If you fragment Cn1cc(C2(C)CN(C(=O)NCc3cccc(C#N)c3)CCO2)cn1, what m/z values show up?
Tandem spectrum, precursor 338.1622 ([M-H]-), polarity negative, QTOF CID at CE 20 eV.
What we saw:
INTENSE (> 30 %)	338.164; 157.041; 180.114; 123.055
MODERATE (5–30 %)	150.103; 129.045; 96.045
FAINT (≤ 5 %)	137.072
Ion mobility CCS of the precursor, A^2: 183.4
